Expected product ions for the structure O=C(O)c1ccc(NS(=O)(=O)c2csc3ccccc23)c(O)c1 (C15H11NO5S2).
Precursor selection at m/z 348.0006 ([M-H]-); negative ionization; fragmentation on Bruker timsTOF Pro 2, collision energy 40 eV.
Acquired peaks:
# mz	Intensity	assignment
106.030	0.22	C6H4NO-
133.012	1.00	C8H5S-
150.019	0.03	C7H4NO3-
196.973	0.07	C8H5O2S2-
CCS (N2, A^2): 173.6
